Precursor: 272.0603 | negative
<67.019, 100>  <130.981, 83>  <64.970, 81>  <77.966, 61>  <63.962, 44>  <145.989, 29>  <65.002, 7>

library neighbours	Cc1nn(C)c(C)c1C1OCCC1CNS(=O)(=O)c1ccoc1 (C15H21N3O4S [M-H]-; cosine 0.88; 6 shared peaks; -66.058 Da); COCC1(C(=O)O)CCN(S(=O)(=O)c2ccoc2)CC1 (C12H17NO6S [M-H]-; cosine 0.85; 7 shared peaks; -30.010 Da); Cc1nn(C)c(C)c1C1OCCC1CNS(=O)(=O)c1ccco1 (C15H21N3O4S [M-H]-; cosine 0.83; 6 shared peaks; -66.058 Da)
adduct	[M-H]-
formula	C11H15NO5S
rdbe	5
smiles	CC1CC(C(=O)O)CN(S(=O)(=O)c2ccoc2)C1
instrument	Bruker timsTOF Pro 2
collision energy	60 eV
ccs	156.9
